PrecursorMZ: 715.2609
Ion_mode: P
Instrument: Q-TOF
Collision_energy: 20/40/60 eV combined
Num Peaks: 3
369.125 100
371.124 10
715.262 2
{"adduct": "[2M+Na]+", "neutral_mass": "346.1351", "formula": "C18H22N2O3S", "rdbe": "9"}
